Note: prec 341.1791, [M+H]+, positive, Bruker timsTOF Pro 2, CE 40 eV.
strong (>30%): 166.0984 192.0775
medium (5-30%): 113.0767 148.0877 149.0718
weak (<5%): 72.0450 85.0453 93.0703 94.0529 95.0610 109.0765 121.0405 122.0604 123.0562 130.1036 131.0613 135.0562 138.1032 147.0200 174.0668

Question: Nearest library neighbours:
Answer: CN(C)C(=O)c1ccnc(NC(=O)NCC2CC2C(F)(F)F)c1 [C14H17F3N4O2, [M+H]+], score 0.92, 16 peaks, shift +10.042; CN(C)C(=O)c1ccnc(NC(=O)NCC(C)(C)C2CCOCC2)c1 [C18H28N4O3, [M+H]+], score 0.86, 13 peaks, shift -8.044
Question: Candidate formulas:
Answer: C18H26ClFN2O (+0.2 ppm), C15H29FO5S (-0.4 ppm), C16H22F2N4O2 (+2.2 ppm), C15H30Cl2N2O2 (+10.0 ppm); 42 CHNOPSFCl formulas within 10 ppm
Question: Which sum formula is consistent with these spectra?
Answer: C16H22F2N4O2
Question: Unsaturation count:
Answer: 7
Question: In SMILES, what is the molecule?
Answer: CN(C)C(=O)c1ccnc(NC(=O)NCCC2CCC(F)(F)C2)c1
Question: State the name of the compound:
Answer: 2-({[2-(3,3-difluorocyclopentyl)ethyl]carbamoyl}amino)-N,N-dimethylpyridine-4-carboxamide
